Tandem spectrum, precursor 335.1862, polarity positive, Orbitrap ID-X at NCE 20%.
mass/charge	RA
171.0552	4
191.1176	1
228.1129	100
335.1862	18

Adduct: [M+H]+
Neutral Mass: 334.1794
Candidate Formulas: C10H20F2N10O (-0.1 ppm), C20H22N4O (-1.3 ppm), C12H24ClFN8 (-2.2 ppm); 15 CHNOPSFCl formulas within 5 ppm
Formula: C20H22N4O
Groups: amide, aniline nitrogen, benzene ring, pyridine
Smiles: CN(CCCNC(=O)c1cccn1-c1cccnc1)c1ccccc1
Name: N-{3-[METHYL(PHENYL)AMINO]PROPYL}-1-(PYRIDIN-3-YL)-1H-PYRROLE-2-CARBOXAMIDE
